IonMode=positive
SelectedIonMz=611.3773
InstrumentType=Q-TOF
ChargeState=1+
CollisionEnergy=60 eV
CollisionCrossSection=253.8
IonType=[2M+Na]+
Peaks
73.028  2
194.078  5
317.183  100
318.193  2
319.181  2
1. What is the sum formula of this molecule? C16H26N2O3
2. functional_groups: amide, methoxy
3. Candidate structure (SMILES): COCC(=O)NC(C(=O)N1CC2C3CCC(C3)C21)C(C)C
